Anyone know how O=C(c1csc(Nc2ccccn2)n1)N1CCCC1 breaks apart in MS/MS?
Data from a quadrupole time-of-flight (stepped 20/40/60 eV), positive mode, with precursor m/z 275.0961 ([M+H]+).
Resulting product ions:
n, m/z, I
1, 71.990, 80
2, 78.034, 428
3, 105.045, 1000
4, 111.092, 25
5, 132.056, 26
6, 133.040, 82
7, 136.009, 99
8, 167.028, 289
9, 176.028, 357
10, 204.023, 923
11, 206.022, 64
12, 275.097, 876
